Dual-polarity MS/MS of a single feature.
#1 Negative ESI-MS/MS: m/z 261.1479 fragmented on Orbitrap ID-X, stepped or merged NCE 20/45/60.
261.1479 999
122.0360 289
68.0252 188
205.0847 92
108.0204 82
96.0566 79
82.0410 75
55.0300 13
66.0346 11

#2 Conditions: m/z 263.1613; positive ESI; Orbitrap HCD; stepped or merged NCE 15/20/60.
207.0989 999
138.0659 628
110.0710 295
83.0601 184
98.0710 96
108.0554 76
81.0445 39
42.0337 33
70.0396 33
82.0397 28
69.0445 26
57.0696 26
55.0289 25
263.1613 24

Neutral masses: 262.1552 from 261.1479 as [M-H]-, 262.1540 from 263.1613 as [M+H]+.
FORMULA	C12H18N6O
FRAGMENTS	from the [M-H]- precursor, 205.0847 C8H9N6O-, 122.0360 C5H4N3O-, 108.0204 C4H2N3O-, 96.0566 C4H6N3-, 68.0252 C2H2N3-
NAME	N-(1-tert-butyl-3-methyl-1H-pyrazol-5-yl)-2-(1H-1,2,4-triazol-1-yl)acetamide
SMILES	Cc1cc(NC(=O)Cn2cncn2)n(C(C)(C)C)n1
